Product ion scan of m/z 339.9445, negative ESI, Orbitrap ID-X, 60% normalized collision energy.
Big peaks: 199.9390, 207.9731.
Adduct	[M-H]-
Neutral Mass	340.9518
Formula	C12H8ClN3OS3
Smiles	O=C(CSc1nc2cc(Cl)ccc2s1)Nc1nccs1
